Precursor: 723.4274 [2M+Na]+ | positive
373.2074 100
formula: C17H29F3N2O2
rdbe: 3
instrument: Bruker timsTOF Pro 2
collision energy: 20 eV
ccs: 263.9
